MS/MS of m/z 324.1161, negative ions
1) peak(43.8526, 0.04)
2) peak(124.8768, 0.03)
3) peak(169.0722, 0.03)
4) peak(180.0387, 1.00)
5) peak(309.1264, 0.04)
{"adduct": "[M+HCOO]-", "candidate_formulas": "C14H15F2N3O (-1.5 ppm), C16H19ClFN (-4.0 ppm), C11H16F3N3O2 (-5.6 ppm), C12H17N5OS (+9.0 ppm); 21 CHNOPSFCl formulas within 10 ppm", "formula": "C14H15F2N3O", "rdbe": "8", "smiles": "OC1CCCCC1Nc1ncnc2cc(F)c(F)cc12", "instrument": "Bruker timsTOF Pro 2", "collision_energy": "40 eV", "ccs": "236.4"}
